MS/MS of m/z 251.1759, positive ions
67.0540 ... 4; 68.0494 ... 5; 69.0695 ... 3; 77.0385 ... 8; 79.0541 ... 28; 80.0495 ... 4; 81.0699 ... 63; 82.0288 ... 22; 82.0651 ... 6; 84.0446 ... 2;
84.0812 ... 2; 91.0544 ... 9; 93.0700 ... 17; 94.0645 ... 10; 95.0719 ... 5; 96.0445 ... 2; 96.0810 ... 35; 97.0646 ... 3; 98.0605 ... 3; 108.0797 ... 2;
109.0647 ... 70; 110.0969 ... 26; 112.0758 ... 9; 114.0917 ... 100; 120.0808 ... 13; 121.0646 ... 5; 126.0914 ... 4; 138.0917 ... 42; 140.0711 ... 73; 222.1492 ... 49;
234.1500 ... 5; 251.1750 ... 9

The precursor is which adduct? [M+H]+
Candidate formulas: C7H22N8S (-0.8 ppm), C14H22N2O2 (+2.0 ppm), C11H23FN2O3 (-2.6 ppm), C12H27O3P (-4.6 ppm), C9H23ClN6 (+5.4 ppm); 7 CHNOPSFCl formulas within 10 ppm
Write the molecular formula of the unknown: C14H22N2O2
Annotated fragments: 140.0711 C7H10NO2+, 114.0917 C6H12NO+, 109.0647 C7H9O+
Give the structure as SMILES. O=C(C1CC12CCNCC2)N1CC2CCC(C1)O2
MS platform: Bruker timsTOF Pro 2
Which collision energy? 40 eV
Collision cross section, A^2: 158.1
